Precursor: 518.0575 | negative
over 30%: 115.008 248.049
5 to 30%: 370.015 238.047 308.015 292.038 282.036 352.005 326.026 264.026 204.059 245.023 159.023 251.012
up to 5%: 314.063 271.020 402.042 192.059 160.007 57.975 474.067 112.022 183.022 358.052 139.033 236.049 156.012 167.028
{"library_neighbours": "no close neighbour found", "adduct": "[M-H]-", "formula": "C16H21N7O7S3", "precursor_ion": "C16H20N7O7S3-", "fragments": "402.042 C14H16N3O7S2-, 314.063 C12H16N3O3S2-, 245.023 C8H9N2O5S-, 159.023 C5H7N2O2S-, 115.008 C2H3N4S-", "class": "Organoheterocyclic compounds > Lactams > Beta lactams", "smiles": "COC1(NC(=O)CSCC(N)C(=O)O)C(=O)N2C(C(=O)O)=C(CSc3nnnn3C)CSC21", "name": "Cefminox", "instrument": "Orbitrap ID-X", "collision_energy": "NCE 15"}
